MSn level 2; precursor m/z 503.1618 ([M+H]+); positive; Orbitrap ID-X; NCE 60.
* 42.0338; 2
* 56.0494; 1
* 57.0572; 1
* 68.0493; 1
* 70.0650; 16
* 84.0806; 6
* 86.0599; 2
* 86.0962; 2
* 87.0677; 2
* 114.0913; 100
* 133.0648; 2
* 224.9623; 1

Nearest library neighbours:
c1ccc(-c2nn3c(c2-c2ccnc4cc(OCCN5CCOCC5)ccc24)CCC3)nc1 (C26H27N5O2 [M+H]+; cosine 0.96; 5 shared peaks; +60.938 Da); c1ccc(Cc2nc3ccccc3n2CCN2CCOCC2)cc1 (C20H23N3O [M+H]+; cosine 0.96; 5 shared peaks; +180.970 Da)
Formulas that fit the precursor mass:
C21H37ClFO4PS2 (+0.4 ppm), C19H25F2N6O6P (+0.8 ppm), C25H28Cl2N4O3 (+1.3 ppm), C24H27F5N2S2 (+1.9 ppm); 231 CHNOPSFCl formulas within 5 ppm
Assigned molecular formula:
C25H28Cl2N4O3
Assigned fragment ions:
114.0913 C6H12NO+, 84.0806 C5H10N+, 70.0650 C4H8N+
Substructures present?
amide, tertiary amine, nitrile, benzene ring, pyridine, morpholine, aryl chloride
Which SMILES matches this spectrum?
CCCC(NC(=O)C(C#N)=Cc1nc(Cl)ccc1Cl)c1ccc(OCCN2CCOCC2)cc1
